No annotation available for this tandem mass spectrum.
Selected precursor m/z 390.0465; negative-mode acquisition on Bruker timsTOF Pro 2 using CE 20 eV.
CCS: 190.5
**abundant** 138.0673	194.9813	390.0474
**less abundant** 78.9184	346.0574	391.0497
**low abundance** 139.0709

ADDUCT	[M-H]-
FORMULA	C17H18BrN3O3
NAME	rac-(3R,4S)-4-(4-bromophenyl)-1-(1,3-dimethyl-1H-pyrazole-5-carbonyl)pyrrolidine-3-carboxylic acid
SMILES	OC(=O)C1CN(C(=O)c2cc(C)nn2C)CC1c1ccc(Br)cc1
